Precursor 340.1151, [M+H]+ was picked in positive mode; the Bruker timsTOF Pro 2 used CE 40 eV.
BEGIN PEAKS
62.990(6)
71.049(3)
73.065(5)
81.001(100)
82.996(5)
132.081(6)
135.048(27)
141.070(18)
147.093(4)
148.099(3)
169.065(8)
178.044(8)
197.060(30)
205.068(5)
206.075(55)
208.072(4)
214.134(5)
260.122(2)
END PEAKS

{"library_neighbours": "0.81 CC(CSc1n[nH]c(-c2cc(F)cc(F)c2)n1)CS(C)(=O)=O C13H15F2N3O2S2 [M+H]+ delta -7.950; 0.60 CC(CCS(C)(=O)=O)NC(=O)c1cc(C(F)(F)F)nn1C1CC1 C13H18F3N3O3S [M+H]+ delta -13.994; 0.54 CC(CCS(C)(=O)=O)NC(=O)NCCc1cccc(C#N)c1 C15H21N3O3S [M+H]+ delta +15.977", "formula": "C15H21N3O2S2", "precursor_ion": "C15H22N3O2S2+", "rdbe": "7", "smiles": "CCc1ccc(-c2nnc(SCC(C)CS(C)(=O)=O)[nH]2)cc1"}
